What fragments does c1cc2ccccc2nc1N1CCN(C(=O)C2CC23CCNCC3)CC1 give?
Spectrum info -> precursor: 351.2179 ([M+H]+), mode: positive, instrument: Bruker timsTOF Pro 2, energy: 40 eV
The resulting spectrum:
**> 30 %** 109.0652 [C7H9O+], 171.0932 [C11H11N2+], 214.1347 [C13H16N3+]
**5–30 %** 79.0538 [C6H7+], 81.0701 [C6H9+], 93.0702 [C7H9+], 110.0967 [C7H12N+], 138.0919 [C8H12NO+], 145.0768 [C9H9N2+], 197.1069 [C13H13N2+], 212.1191 [C13H14N3+], 322.1912 [C20H24N3O+]
**≤ 5 %** 71.0486, 96.0819 [C6H10N+], 120.0798 [C8H10N+], 121.0655 [C8H9O+], 152.1085 [C9H14NO+]
Collision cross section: 182.2
